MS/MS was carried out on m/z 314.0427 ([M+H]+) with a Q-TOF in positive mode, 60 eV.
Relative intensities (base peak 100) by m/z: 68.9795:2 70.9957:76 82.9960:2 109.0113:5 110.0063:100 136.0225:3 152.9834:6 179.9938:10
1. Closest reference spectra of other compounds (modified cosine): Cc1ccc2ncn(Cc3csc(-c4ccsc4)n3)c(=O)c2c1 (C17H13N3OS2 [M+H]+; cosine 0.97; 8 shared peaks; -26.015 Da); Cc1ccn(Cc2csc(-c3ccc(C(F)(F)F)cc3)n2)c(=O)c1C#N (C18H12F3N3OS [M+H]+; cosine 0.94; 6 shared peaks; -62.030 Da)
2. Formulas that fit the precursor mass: C12H12FN3O2S2 (-0.2 ppm), C9H9Cl2N9 (-1.2 ppm), C12H4FN7O3 (-1.7 ppm), C15H11N3OS2 (+3.4 ppm), C6H14F3N3O4S2 (-7.5 ppm); 78 CHNOPSFCl formulas within 10 ppm
3. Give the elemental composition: C15H11N3OS2
4. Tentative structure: Cc1ccn(Cc2csc(-c3ccsc3)n2)c(=O)c1C#N
